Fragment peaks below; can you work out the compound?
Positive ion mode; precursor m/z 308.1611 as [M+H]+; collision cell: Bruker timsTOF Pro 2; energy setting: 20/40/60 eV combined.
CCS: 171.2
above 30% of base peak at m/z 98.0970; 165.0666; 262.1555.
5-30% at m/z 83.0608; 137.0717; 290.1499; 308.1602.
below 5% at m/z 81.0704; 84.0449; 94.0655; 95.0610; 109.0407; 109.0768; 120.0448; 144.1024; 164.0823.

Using [M+H]+, the arithmetic 308.1611 - 1.0073 gives 307.1538 Da for M.
Only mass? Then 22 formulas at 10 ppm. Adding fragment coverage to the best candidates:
C15H21N3O4 +2.0 ppm, 100%
C13H26NO5P -3.4 ppm, 95%
C14H26ClNO4 -3.9 ppm, 92%
C13H18FN7O -6.1 ppm, 98%
Equal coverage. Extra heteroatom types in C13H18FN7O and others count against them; C15H21N3O4 stands (+2.0 ppm, RDBE 7).
My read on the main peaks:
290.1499 C15H20N3O3+, loss of water (H2O)
262.1555 C14H20N3O2+, loss of formic acid (or H2O + CO) (CH2O2)
165.0666 C8H9N2O2+, loss of C7H13NO2
137.0717 C7H9N2O+, loss of C8H13NO3
98.0970 C6H12N+, loss of C9H10N2O4
84.0449 C4H6NO+, loss of C11H16N2O3
83.0608 C4H7N2+, loss of C11H15NO4
Possible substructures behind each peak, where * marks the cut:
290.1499 *C(=O)C1(NC(=O)CCc2nc(C3CC3)no2)CCCCC1
262.1555 *C1(NC(=O)CCc2nc(C3CC3)no2)CCCCC1
165.0666 *C(=O)CCc1nc(C2CC2)no1
137.0717 *CCc1nc(C2CC2)no1
Assigned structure O=C(CCc1nc(C2CC2)no1)NC1(C(=O)O)CCCCC1; molecular formula C15H21N3O4.
